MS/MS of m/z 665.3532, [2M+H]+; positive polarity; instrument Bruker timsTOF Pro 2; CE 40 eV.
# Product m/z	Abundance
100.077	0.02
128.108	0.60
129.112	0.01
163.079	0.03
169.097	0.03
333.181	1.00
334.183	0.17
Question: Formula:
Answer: C18H24N2O4
Question: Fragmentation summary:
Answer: 128.108 C7H14NO+
Question: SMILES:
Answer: N1(C(=O)NCc2ccc(C(=O)OCC)cc2)CCOC2(CCC2)C1
